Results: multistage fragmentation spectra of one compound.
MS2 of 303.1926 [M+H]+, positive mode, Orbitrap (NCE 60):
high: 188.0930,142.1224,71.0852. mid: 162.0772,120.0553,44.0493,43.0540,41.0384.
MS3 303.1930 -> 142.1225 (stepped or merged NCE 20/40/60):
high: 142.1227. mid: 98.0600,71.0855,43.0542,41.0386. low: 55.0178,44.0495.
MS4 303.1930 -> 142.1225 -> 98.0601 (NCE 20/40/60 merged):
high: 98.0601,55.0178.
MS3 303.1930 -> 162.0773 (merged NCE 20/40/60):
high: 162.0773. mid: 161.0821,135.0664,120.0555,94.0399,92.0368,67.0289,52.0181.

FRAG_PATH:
C15H23N6O+ -(C7H7N5)-> C8H16NO+ -(C3H8)-> C5H8NO+
C15H23N6O+ -(C8H15NO)-> C7H8N5+
Question: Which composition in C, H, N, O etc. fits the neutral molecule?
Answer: C15H22N6O
Question: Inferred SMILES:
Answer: CCC(CC)C(=O)NCCNc1ccc(-n2cccn2)nn1
